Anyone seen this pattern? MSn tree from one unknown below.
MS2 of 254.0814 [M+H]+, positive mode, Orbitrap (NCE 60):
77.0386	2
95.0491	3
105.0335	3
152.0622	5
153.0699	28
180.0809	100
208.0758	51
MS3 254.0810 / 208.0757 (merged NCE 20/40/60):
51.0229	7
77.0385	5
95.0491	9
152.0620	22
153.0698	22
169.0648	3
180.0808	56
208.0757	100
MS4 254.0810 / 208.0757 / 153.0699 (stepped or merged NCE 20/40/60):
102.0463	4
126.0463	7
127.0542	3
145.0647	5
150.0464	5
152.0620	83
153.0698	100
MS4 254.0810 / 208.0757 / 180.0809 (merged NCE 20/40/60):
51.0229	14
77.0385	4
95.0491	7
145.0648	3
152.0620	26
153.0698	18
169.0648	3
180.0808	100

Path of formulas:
C15H12NO3+, minus CH2O2 gives C14H10NO+, minus C2HNO gives C12H9+
C15H12NO3+, minus CH2O2 gives C14H10NO+, minus CO gives C13H10N+
- What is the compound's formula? C15H11NO3
- Structure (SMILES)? O=C(O)Cc1cccc2oc(-c3ccccc3)nc12
